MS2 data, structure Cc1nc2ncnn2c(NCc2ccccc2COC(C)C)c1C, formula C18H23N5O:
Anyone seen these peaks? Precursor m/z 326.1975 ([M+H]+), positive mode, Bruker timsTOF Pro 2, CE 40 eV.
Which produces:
30-100% | 91.0544 [C7H7+]	93.0700 [C7H9+]	121.0653 [C8H9O+]
5-30% | 77.0386 [C6H5+]	103.0545 [C8H7+]	105.0702 [C8H9+]	164.0940 [C7H10N5+]	266.1403 [C15H16N5+]
CCS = 177.1
